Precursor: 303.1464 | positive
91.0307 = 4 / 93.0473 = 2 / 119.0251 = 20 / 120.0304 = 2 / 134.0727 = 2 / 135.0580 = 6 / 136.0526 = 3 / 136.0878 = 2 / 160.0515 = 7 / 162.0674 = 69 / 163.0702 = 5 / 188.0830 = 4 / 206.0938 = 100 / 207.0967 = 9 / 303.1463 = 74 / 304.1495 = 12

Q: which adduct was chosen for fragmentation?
[M+H]+
Composition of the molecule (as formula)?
C15H18N4O3
Single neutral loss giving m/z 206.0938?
C5H7NO
Contained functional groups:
urea, pyridine, morpholine, furan
Structure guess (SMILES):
O=C(NCc1ccoc1)Nc1ccc(N2CCOCC2)nc1
MS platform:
Bruker timsTOF Pro 2
CE:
stepped 20/40/60 eV
Collision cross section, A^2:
177.9
